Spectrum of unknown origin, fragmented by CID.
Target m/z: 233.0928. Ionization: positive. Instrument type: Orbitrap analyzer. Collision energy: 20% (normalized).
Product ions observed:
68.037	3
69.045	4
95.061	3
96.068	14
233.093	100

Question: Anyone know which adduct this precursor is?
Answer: [M+H]+
Question: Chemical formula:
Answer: C12H12N2O3
Question: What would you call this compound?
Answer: Dazoxiben
Question: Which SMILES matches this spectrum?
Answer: O=C(O)c1ccc(OCCn2ccnc2)cc1
